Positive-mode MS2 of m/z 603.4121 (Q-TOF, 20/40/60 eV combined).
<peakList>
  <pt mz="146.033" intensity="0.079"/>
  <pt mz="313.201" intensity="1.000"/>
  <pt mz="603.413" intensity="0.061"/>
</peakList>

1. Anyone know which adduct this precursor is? [2M+Na]+
2. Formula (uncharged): C16H26N4O
3. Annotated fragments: 313.201 C16H26N4NaO+, 146.033 C5H5N3NaO+
4. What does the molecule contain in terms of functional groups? urea, piperidine, pyrazole
5. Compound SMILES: Cn1ccc(NC(=O)N2CCCC3(CCCCCC3)C2)n1
